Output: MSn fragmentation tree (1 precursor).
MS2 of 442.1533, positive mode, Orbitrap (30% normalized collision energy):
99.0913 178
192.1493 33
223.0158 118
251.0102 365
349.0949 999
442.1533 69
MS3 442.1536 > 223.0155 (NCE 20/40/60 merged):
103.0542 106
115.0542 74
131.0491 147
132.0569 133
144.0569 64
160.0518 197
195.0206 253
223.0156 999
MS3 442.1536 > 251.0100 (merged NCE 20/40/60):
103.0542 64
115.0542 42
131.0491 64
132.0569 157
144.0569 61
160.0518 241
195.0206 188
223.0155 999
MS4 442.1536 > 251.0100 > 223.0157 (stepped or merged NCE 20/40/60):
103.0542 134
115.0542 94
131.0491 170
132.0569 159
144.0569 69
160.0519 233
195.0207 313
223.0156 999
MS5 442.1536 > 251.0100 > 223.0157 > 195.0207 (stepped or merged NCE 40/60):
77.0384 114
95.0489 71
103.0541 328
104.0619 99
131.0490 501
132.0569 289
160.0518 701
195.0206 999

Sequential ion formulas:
C23H25ClN3O4+ -(C12H17N3O)-> C11H8ClO3+
C23H25ClN3O4+ -(C11H17N3)-> C12H8ClO4+ -(CO)-> C11H8ClO3+ -(CO)-> C10H8ClO2+
ADDUCT	[M+H]+
FORMULA	C23H24ClN3O4
SMILES	Cc1c(CC(=O)N2CCN(CCc3ccccn3)CC2)c(=O)oc2cc(O)c(Cl)cc12
